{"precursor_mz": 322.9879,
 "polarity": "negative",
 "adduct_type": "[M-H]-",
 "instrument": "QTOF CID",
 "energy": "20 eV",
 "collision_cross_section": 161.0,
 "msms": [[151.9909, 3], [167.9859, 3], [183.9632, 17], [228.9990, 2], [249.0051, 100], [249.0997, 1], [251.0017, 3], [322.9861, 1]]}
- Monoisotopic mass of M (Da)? 323.9947
- Molecular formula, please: C11H8ClF3N2O2S
- Substructure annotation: amide; thioether; benzene ring; trifluoromethyl; aryl chloride
- Proposed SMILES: O=C(CSc1nc2cc(Cl)ccc2o1)NCC(F)(F)F
